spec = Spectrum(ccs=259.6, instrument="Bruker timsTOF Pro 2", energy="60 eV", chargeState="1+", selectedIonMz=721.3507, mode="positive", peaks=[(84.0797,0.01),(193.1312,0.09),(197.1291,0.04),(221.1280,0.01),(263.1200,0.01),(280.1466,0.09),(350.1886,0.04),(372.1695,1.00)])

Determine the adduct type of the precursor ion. [2M+Na]+
Predicted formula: C18H24FN3O3
Main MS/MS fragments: 372.1695 C18H24FN3NaO3+, 193.1312 C9H18N2NaO+
What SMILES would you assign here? C(=O)(Nc1cc(C)ccc1F)C(=O)N1CCCC(NC(=O)C(C)C)C1
Which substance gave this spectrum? N-(1-{[(2-fluoro-5-methylphenyl)carbamoyl]carbonyl}piperidin-3-yl)-2-methylpropanamide
